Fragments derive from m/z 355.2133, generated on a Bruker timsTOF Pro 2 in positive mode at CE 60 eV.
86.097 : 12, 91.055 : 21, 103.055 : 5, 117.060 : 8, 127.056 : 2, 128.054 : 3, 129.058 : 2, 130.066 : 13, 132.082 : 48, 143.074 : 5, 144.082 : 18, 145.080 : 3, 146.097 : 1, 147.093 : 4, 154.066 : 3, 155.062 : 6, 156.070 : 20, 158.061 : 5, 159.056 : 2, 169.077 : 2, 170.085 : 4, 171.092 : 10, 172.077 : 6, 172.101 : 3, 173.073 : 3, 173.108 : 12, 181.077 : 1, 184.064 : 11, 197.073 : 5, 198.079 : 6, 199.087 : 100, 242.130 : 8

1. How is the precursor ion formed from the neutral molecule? [M+H]+
2. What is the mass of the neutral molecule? 354.2056
3. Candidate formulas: C20H26N4O2 (+1.3 ppm), C17H36ClO3P (-8.6 ppm), C8H23F5N10 (+9.3 ppm); 39 CHNOPSFCl formulas within 10 ppm
4. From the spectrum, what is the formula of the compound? C20H26N4O2
5. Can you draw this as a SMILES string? Cc1ccccc1-n1ncc(C(=O)NC(C)C(=O)N2CCCCC2)c1C
